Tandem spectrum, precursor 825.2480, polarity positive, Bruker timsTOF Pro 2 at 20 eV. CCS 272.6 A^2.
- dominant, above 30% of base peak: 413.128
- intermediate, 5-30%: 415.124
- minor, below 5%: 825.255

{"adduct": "[2M+H]+", "formula": "C20H20N4O4S", "rdbe": "13"}
